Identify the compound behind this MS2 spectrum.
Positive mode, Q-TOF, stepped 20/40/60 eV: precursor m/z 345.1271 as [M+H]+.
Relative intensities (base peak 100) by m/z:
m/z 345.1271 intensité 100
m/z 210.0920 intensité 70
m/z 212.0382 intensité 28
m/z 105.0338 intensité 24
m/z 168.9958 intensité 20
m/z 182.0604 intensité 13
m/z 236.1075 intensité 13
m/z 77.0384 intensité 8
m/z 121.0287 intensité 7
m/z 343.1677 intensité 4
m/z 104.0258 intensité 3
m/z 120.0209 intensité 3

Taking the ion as [M+H]+, the neutral mass is 345.1271 - 1.0073 = 344.1198 Da.
We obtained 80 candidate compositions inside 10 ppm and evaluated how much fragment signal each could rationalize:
C8H16ClF3N10 -0.5 ppm, 91%
C18H20N2O3S +1.0 ppm, 98%
C16H25O4PS -3.8 ppm, 84%
Final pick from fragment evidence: C18H20N2O3S, at +1.0 ppm, RDBE 10.
Reading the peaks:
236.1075 C16H14NO+, loss of C2H7NO2S
212.0382 C9H10NO3S+, loss of C9H11N
210.0920 C14H12NO+, loss of C4H9NO2S
168.9958 C7H5O3S+, loss of C11H16N2
105.0338 C7H5O+, loss of C11H16N2O2S; benzoyl
77.0384 C6H5+, loss of C12H16N2O3S; phenyl
Spectrum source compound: CN(C)S(=O)(=O)c1cccc(C(=O)N2CCCc3ccccc32)c1, C18H20N2O3S.
